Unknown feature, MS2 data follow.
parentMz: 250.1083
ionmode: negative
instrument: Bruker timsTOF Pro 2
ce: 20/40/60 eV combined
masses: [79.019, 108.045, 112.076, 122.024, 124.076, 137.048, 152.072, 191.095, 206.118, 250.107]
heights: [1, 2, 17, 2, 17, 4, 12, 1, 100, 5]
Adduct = [M-H]-
Formula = C13H17NO4
Smiles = Cc1oc(CN(C)C(=O)C2CC2C)cc1C(=O)O
